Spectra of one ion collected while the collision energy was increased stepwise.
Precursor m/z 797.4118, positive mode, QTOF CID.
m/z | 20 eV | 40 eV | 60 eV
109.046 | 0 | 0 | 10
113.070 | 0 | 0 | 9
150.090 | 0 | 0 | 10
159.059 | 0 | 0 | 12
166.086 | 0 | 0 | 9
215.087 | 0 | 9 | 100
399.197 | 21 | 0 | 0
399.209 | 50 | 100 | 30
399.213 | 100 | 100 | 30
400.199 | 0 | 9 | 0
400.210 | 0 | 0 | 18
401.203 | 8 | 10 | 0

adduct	[2M+H]+
fragments	215.087 C14H12FO+
formula	C23H27FN2O3
smiles	c1cccc(COc2cccc(CNC3CCC(=O)NC3C3CCCO3)c2)c1F
